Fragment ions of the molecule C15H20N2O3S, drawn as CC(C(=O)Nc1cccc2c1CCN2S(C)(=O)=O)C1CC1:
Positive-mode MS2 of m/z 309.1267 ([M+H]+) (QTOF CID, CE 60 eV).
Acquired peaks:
[89.039,79] "C7H5+", [90.047,93] "C7H6+", [104.050,54] "C7H6N+", [116.050,95] "C8H6N+", [117.058,100] "C8H7N+", [131.061,72] "C8H7N2+", [132.069,79] "C8H8N2+", [133.076,60] "C8H9N2+"
